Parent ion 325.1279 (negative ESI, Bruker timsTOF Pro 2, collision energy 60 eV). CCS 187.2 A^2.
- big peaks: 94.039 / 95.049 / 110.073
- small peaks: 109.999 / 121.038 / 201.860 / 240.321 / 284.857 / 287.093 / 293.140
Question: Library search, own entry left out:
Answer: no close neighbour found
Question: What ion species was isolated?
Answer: [M-H]-
Question: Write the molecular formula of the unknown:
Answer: C15H17F3N4O
Question: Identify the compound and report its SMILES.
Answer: C(Cn1cnnc1C(C)C)NC(=O)c1ccc(C(F)(F)F)cc1
